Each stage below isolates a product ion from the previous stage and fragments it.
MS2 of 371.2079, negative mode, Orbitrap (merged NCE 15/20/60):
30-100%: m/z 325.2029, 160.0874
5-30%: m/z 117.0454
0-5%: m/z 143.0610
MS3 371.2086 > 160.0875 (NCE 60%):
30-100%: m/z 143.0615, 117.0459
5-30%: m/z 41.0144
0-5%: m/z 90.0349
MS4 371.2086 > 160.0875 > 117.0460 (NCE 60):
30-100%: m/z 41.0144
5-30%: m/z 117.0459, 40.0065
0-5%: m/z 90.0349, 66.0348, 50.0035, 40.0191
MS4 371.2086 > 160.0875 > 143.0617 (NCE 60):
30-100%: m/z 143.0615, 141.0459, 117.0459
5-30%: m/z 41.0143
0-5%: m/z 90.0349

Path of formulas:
C20H27N4O3- -(C11H17NO3)-> C9H10N3- -(C2H5N)-> C7H5N2-
C20H27N4O3- -(C11H17NO3)-> C9H10N3- -(H3N)-> C9H7N2-
Q: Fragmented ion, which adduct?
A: [M+HCOO]-
Q: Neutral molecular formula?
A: C19H26N4O
Q: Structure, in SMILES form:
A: C1CC2CCCC2CC1NC(=O)NC(C)c1nc2ccccc2[nH]1
